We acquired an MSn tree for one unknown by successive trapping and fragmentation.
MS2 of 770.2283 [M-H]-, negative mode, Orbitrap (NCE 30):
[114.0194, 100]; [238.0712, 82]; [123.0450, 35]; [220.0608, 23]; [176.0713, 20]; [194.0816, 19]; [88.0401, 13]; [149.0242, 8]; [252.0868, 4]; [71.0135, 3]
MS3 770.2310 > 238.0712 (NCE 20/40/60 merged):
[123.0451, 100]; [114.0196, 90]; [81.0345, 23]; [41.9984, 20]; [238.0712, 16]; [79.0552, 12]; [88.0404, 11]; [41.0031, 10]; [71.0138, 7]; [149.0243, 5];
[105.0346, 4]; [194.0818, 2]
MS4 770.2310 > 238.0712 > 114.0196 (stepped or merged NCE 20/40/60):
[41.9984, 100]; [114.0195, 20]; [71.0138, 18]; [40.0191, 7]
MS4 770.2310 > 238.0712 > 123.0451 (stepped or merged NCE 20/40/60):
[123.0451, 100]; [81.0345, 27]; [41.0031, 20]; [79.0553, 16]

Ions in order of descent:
C37H40NO17- -(C26H28O12)-> C11H12NO5- -(C7H8O2)-> C4H4NO3-
C37H40NO17- -(C26H28O12)-> C11H12NO5- -(C4H5NO3)-> C7H7O2-
Formula: C37H41NO17
Class: Tannins / Hydrolyzable tannins
Name: Amidepsine H
Smiles: COc1cc(C)c(C(=O)Oc2cc(C)c(C(=O)Oc3cc(C)c(C(=O)NC(C)C(=O)O)c(O)c3)c(OC3OC(CO)C(O)C(O)C3OC(C)=O)c2)c(OC)c1
